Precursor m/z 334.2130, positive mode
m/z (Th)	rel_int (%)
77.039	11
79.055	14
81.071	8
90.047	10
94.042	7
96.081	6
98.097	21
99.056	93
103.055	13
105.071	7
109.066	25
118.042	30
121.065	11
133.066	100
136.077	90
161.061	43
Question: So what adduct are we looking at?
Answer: [M+H]+
Question: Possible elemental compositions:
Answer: C18H27N3O3 (+1.4 ppm), C11H24FN9O2 (+6.1 ppm), C15H31N3O3S (-8.7 ppm); 17 CHNOPSFCl formulas within 10 ppm
Question: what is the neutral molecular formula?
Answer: C18H27N3O3
Question: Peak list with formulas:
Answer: 161.061 C10H9O2+, 136.077 C8H10NO+, 133.066 C9H9O+, 109.066 C7H9O+, 99.056 C4H7N2O+
Question: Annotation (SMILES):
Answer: COc1ccc(C(CC(=O)N2CCC(N)CC2C)NC(C)=O)cc1
Question: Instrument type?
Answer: Bruker timsTOF Pro 2
Question: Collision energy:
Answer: 60 eV
Question: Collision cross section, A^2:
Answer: 184.3
